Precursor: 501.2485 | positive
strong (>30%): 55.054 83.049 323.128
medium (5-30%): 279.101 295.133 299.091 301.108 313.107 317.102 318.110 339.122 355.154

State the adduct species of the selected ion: [M+H]+. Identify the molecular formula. C28H36O8. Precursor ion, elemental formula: C28H37O8+. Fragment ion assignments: 323.128 C20H19O4+, 317.102 C17H17O6+, 295.133 C19H19O3+, 83.049 C5H7O+, 55.054 C4H7+. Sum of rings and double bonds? 11. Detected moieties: ester; alcohol; methoxy; benzene ring. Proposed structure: CC=C(C)C(=O)Oc1c(OC)c(OC)cc2c1-c1c(cc(OC)c(OC)c1OC)CC(C)(O)C(C)C2. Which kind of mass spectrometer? Orbitrap ID-X. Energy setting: NCE 60%.
